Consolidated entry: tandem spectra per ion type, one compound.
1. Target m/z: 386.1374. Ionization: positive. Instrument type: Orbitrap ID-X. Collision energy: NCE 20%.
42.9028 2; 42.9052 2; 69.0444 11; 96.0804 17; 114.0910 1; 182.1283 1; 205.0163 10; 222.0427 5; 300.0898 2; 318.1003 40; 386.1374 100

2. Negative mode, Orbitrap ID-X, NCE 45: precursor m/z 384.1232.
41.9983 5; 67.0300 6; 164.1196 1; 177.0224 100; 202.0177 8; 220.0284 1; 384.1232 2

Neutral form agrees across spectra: 385.1301 from 386.1374 as [M+H]+, 385.1305 from 384.1232 as [M-H]-.
Give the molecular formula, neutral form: C19H20ClN5O2. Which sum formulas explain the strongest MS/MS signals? from the [M+H]+ precursor, 318.1003 C16H17ClN3O2+, 222.0427 C10H9ClN3O+, 205.0163 C10H6ClN2O+, 96.0804 C6H10N+, 69.0444 C3H5N2+. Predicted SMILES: O=C(NC1CC(Cn2ccnc2)CC1O)c1cn[nH]c1-c1ccc(Cl)cc1.
